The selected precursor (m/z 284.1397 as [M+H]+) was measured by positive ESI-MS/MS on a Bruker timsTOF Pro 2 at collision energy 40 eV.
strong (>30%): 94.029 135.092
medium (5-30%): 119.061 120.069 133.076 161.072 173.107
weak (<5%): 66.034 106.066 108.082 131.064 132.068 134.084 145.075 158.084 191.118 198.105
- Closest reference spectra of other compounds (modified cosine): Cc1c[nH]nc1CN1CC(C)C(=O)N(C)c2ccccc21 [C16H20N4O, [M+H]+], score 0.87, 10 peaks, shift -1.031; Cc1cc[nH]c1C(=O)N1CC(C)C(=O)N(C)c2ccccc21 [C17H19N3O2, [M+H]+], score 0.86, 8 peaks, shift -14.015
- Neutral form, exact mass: 283.1321
- Possible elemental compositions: C16H17N3O2 (+1.2 ppm), C11H20F3N3S (-2.0 ppm), C13H21ClF3N (+3.4 ppm), C10H22ClN3O4 (+9.0 ppm), C12H23ClFNO3 (-9.3 ppm); 22 CHNOPSFCl formulas within 10 ppm
- Anyone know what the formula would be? C16H17N3O2
- Resolved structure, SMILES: [nH]1cccc1C(=O)N1CC(C)C(=O)N(C)c2ccccc21
- Name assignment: 1,3-dimethyl-5-(1H-pyrrole-2-carbonyl)-2,3,4,5-tetrahydro-1H-1,5-benzodiazepin-2-one
